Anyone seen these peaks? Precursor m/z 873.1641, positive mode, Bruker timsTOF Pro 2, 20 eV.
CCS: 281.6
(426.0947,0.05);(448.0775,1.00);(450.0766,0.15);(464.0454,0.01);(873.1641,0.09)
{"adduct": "[2M+Na]+", "neutral_mass": "425.0868", "formula": "C21H19N3O3S2"}
